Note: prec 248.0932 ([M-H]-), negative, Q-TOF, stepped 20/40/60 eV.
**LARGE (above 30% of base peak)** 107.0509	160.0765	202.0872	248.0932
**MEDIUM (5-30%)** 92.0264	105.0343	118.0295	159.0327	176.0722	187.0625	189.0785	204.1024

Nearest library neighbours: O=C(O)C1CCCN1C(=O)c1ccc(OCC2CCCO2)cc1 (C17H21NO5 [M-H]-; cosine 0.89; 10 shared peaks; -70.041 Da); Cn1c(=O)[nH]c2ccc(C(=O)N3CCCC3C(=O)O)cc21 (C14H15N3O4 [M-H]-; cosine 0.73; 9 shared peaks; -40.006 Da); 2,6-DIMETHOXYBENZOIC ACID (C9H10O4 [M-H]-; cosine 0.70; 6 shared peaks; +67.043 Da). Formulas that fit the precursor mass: C13H15NO4 (+1.5 ppm), C11H17F2NOS (+2.3 ppm), C7H16N5O3P (+5.6 ppm), C11H20FNS2 (-6.6 ppm); 10 CHNOPSFCl formulas within 10 ppm. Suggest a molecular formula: C13H15NO4. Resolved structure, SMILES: COc1ccc(C(=O)N2CCCC2C(=O)O)cc1.
